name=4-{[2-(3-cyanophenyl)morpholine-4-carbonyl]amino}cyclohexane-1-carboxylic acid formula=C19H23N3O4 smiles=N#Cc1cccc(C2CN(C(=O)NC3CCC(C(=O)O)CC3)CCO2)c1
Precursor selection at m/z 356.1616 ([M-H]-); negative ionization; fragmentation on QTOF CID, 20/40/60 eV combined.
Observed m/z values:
Abundant, over 30% at m/z 168.0668 [C8H10NO3-] 356.1618 [C19H22N3O4-].
Less abundant, 5 to 30% at m/z 102.0352 [C7H4N-] 124.0766 [C7H10NO-] 125.0608 [C7H9O2-] 142.0878 [C7H12NO2-] 144.0459 [C9H6NO-] 157.0770 [C10H9N2-] 187.0880 [C11H11N2O-].
Low abundance, up to 5% at m/z 131.0376 [C8H5NO-].
